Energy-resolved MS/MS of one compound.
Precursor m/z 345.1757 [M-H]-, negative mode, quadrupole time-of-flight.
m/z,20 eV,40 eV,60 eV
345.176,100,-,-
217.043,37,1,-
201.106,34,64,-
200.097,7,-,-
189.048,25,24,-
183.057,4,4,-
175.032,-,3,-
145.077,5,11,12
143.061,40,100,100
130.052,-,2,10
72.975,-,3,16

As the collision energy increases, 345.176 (C18H25N4OS-) gives way to 143.061 (C9H7N2-) as the dominant ion.
1. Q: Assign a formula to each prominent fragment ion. 217.043 C11H9N2OS-; 201.106 C9H17N2OS-; 189.048 C10H9N2S-; 145.077 C9H9N2-; 143.061 C9H7N2-; 130.052 C8H6N2-; 72.975 C2HOS-
2. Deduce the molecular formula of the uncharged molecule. C18H26N4OS
3. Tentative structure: CCN1CCCN(C(=O)CSC(C)c2nc3ccccc3[nH]2)CC1
